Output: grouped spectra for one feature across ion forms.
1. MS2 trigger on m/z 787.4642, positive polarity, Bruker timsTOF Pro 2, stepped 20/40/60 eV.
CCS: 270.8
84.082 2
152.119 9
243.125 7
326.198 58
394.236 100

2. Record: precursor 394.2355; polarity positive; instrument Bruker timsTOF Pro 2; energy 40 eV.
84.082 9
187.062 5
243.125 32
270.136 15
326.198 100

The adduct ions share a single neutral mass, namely 393.2285 from 787.4642 as [2M+H]+, 393.2282 from 394.2355 as [M+H]+.
1. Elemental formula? C21H27N7O
2. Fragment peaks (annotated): from the [M+H]+ precursor, 326.198 C18H24N5O+; 270.136 C14H16N5O+; 243.125 C13H15N4O+; 187.062 C9H7N4O+; 84.082 C5H10N+
3. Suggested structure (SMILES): CC(C)(C)c1cc(NC(=O)N2CCCC2Cn2ccnc2)n(-c2ccccn2)n1
